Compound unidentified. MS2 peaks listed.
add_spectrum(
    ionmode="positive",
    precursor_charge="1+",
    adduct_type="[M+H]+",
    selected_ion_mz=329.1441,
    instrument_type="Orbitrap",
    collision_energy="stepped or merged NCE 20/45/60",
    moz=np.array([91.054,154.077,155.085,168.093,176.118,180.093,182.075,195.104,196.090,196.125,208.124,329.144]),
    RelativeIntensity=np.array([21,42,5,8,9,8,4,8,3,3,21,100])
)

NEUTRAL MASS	328.1369
PRECURSOR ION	C14H22FN4O2S+
FRAGMENTS	208.124 C11H15FN3+; 176.118 C10H14N3+; 154.077 C7H9FN3+
FORMULA	C14H21FN4O2S
RDBE	6
GROUPS	aniline nitrogen, sulfonamide, piperidine, pyrimidine, aryl fluoride
SMILES	CCc1ncnc(N2CCC(NS(=O)(=O)C3CC3)CC2)c1F
